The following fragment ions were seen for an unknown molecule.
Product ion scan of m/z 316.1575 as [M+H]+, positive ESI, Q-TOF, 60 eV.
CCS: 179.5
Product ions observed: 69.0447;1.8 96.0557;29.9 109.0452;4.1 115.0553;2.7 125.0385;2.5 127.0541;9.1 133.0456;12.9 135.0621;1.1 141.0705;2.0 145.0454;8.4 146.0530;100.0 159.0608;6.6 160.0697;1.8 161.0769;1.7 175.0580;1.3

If [M+H]+ is correct, the neutral compound is 316.1575 - 1.0073 = 315.1502 Da.
Tolerance 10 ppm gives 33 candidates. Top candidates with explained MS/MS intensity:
C13H19F2N5O2 -1.5 ppm, 85%
C16H18FN5O +2.2 ppm, 98%
C14H23FN3O2P -3.1 ppm, 83%
C13H22FN5OS -8.5 ppm, 83%
Selected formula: C16H18FN5O (error +2.2 ppm, RDBE 10).
Candidate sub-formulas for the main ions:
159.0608 C11H8F+, loss of C5H11N5O
146.0530 C10H7F+, loss of C6H12N5O
145.0454 C10H6F+, loss of C6H13N5O
133.0456 C9H6F+, loss of C7H13N5O
127.0541 C10H7+, loss of C6H12FN5O
109.0452 C7H6F+, loss of C9H13N5O; fluorobenzyl
96.0557 C4H6N3+, loss of C12H13FN2O
Which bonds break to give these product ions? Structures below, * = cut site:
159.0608 *CC=C(CC*)c1ccc(F)cc1
96.0557 *Cc1ncn(C)n1
Confirmed: Cn1cnc(CNC(=O)N2CC=C(c3ccc(F)cc3)CC2)n1 (C16H18FN5O).
